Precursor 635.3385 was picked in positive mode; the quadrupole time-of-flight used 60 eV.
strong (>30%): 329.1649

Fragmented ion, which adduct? [2M+Na]+. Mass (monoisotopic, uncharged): 306.1744. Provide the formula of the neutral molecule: C17H23FN2O2.
